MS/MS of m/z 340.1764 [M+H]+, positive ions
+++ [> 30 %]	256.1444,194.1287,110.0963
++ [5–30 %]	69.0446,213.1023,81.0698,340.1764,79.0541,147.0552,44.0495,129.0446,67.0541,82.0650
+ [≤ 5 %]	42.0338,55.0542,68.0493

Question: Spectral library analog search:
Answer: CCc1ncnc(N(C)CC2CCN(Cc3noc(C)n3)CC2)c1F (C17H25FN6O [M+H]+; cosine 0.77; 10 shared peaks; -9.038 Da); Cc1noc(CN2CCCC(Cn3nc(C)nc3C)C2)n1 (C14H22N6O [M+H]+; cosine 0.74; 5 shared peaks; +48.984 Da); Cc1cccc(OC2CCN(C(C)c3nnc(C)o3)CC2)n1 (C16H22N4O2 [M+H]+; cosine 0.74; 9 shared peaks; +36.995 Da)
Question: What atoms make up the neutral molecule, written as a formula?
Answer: C18H21N5O2
Question: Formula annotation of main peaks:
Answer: 256.1444 C15H18N3O+; 194.1287 C10H16N3O+; 110.0963 C7H12N+
Question: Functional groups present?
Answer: tertiary amine, benzene ring, piperidine, pyrimidine
Question: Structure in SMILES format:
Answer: C(c1nc(C)no1)N1CCC(Cn2cnc3ccccc3c2=O)CC1
Question: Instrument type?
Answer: Orbitrap ID-X, MSn scans merged into one pseudo-MS2
Question: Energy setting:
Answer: NCE 15/20/40/60 merged
